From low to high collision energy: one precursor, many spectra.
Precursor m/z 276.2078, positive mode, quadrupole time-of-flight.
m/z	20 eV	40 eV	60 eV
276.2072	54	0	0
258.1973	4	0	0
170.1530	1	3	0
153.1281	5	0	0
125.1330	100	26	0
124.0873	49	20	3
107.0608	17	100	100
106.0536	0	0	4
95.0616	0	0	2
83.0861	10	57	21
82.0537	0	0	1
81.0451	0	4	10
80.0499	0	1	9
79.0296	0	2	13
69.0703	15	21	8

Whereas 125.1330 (C9H17+) is the most intense fragment under gentle conditions, 107.0608 (C6H7N2+) prevails under harsh ones.
Q: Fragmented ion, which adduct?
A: [M+H]+
Q: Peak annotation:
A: 125.1330 C9H17+; 124.0873 C6H10N3+; 107.0608 C6H7N2+; 83.0861 C6H11+; 81.0451 C4H5N2+; 79.0296 C4H3N2+; 69.0703 C5H9+
Q: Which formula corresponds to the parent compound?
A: C16H25N3O
Q: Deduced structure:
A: CC1(C)CC(C)CC(C(=O)NC(C)c2cnccn2)C1
